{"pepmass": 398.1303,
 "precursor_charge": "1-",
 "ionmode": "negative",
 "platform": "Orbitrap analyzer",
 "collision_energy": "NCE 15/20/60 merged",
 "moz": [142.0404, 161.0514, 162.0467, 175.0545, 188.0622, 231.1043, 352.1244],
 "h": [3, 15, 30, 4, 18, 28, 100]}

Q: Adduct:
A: [M+HCOO]-
Q: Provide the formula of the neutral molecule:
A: C15H20FN5O2S
Q: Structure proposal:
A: CC(C)NS(=O)(=O)N1CCN(c2ncnc3c(F)cccc23)CC1
